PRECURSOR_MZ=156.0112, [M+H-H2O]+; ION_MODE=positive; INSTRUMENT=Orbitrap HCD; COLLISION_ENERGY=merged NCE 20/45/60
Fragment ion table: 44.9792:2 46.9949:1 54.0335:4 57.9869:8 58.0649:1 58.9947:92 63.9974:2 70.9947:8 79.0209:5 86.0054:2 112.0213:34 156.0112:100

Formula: C6H7NO3S
Name: 2-(1-hydroxyethyl)-1,3-thiazole-5-carboxylic acid
Smiles: CC(O)c1ncc(C(=O)O)s1
